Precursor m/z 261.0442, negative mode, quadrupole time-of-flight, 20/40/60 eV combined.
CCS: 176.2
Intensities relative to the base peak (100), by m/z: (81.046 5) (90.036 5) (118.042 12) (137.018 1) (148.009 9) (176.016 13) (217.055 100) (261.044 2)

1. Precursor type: [M-H]-
2. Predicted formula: C11H10N4O2S
3. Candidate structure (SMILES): N1(c2nnc(-c3ccccn3)s2)CC(C(=O)O)C1
